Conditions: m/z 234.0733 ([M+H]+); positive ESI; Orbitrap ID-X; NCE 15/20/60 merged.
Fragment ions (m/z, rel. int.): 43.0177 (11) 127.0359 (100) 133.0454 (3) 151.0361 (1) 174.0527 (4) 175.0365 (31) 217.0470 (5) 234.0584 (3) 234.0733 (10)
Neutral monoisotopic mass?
233.0664
What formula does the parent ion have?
C10H11F3NO2+
Identify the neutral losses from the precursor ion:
H3N (ammonia) to 217.0470, C2H4O2 (acetic acid) to 174.0527
Predicted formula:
C10H10F3NO2
How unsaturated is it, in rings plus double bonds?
5
Top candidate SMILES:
NC(CC(=O)O)c1ccc(C(F)(F)F)cc1
